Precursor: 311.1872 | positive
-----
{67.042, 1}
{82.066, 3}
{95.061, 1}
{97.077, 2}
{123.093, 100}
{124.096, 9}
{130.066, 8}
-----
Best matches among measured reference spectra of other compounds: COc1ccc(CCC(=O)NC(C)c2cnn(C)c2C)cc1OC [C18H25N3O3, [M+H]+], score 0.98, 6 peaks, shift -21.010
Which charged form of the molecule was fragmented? [M+H]+
Determine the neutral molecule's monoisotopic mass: 310.1794
Identify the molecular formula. C18H22N4O
Which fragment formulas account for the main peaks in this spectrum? 130.066 C9H8N+; 123.093 C7H11N2+; 82.066 C5H8N+
Which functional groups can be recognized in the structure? amide, benzene ring, indole, pyrazole
Identify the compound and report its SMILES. Cc1c(C(C)NC(=O)CCc2c[nH]c3ccccc23)cnn1C
Which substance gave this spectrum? N-[1-(1,5-dimethyl-1H-pyrazol-4-yl)ethyl]-3-(1H-indol-3-yl)propanamide
Instrument: Bruker timsTOF Pro 2
Collision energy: 40 eV
Collision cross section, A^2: 165.5
